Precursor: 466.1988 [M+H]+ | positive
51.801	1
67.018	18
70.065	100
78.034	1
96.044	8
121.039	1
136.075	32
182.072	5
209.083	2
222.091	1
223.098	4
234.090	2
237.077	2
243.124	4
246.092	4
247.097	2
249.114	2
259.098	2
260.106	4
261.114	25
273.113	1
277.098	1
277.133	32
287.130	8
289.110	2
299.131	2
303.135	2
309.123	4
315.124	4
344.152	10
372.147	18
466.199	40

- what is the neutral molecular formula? C26H23N7O2
- Annotate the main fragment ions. 372.147 C21H18N5O2+; 344.152 C20H18N5O+; 315.124 C19H15N4O+; 261.114 C16H13N4+; 136.075 C8H10NO+; 96.044 C5H6NO+; 70.065 C4H8N+; 67.018 C4H3O+
- Give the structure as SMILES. n12ccnc(N)c1c(-c1ccc(C(=O)Nc3ccccn3)cc1)nc2C1CCCN1C(=O)C#CC
- Which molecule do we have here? Acalabrutinib
- Which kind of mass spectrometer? Orbitrap ID-X
- Energy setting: NCE 20/45/60 merged
